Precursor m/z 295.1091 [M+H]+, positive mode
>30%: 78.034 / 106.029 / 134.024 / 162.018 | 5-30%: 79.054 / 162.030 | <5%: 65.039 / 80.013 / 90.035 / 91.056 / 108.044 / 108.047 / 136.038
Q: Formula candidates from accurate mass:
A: C14H21ClF2S (-0.8 ppm), C14H15FN2O4 (+0.8 ppm), C16H19ClO3 (-1.5 ppm), C15H11FN6 (-3.7 ppm); 39 CHNOPSFCl formulas within 10 ppm
Q: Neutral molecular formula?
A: C14H15FN2O4
Q: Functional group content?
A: amide; benzene ring
Q: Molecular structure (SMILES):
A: O=C(NC1(CF)CCOCC1)c1ccc2oc(=O)[nH]c2c1
Q: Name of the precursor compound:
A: N-[4-(fluoromethyl)oxan-4-yl]-2-oxo-2,3-dihydro-1,3-benzoxazole-5-carboxamide
Q: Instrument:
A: Bruker timsTOF Pro 2
Q: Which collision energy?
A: 60 eV
Q: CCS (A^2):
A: 166.8
